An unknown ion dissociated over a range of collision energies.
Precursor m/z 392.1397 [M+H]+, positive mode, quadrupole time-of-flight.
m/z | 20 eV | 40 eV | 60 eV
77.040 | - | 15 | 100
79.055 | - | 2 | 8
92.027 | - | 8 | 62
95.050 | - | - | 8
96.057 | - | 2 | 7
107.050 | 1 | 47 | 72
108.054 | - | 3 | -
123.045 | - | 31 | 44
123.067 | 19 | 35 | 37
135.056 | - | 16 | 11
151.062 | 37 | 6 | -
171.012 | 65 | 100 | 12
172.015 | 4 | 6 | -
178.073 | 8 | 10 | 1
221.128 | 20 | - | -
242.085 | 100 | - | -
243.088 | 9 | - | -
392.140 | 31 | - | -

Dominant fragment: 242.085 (C11H16NO3S+) at low energy, 77.040 (C6H5+) at high energy.
Q: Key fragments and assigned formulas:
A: 242.085 C11H16NO3S+, 171.012 C7H7O3S+, 151.062 C6H7N4O+, 123.067 C5H7N4+, 107.050 C7H7O+, 77.040 C6H5+
Q: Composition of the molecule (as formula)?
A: C17H21N5O4S
Q: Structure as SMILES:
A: COc1ccc(S(=O)(=O)NC(c2nc(-c3ccn(C)n3)no2)C(C)C)cc1
